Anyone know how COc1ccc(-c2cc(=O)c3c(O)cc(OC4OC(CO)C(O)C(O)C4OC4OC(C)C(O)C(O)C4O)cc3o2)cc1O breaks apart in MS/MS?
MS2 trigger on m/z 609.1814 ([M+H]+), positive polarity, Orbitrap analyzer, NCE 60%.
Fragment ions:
mz,intensity,formula
258.052,89,C14H10O5+
286.047,843,C15H10O6+
301.071,999,C16H13O6+
